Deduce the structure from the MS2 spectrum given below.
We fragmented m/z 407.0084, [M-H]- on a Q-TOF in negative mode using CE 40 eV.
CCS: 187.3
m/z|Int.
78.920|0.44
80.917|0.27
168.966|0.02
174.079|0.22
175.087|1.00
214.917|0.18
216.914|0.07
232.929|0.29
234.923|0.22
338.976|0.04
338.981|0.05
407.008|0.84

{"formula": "C17H17BrN2O3S", "smiles": "Cc1ccc(Br)cc1S(=O)(=O)Nc1ccc(NC(=O)C2CC2)cc1"}
